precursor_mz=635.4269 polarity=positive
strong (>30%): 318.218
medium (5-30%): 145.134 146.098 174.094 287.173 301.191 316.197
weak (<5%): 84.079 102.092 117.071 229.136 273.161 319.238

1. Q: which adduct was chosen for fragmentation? [2M+H]+
2. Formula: C18H27N3O2
3. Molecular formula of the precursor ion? C36H55N6O4+
4. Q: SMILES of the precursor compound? CN(C)CC1CN(C(=O)Cc2cccc3c2CCNC3)CCO1
5. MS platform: Bruker timsTOF Pro 2
6. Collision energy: 60 eV
7. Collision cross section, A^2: 270.1
